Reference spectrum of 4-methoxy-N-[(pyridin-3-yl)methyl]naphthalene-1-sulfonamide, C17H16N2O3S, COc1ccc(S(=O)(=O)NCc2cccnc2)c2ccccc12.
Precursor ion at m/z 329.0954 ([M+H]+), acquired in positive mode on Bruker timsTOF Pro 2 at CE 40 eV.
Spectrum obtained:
# W, up to 5%
171.023	145.064 [C10H9O+]	143.049 [C10H7O+]	142.041 [C10H6O+]	127.054 [C10H7+]	111.092	111.055	93.057	83.060
# M, 5 to 30%
329.096 [C17H17N2O3S+]	173.060	158.071	157.065 [C11H9O+]	144.057 [C10H8O+]	113.108	92.049 [C6H6N+]	80.049 [C5H6N+]
# S, over 30%
108.068 [C6H8N2+]	107.060 [C6H7N2+]	79.042 [C5H5N+]
Collision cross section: 178.5
